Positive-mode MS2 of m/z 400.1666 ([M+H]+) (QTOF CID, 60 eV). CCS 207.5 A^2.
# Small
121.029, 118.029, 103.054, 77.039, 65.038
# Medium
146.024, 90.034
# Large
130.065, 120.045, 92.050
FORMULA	C24H21N3O3
FRAGMENTS	146.024 C8H4NO2+, 130.065 C9H8N+, 120.045 C7H6NO+, 92.050 C6H6N+, 90.034 C6H4N+
SMILES	COc1ccccc1NC(=O)c1ccc(NC(=O)Cc2c[nH]c3ccccc23)cc1
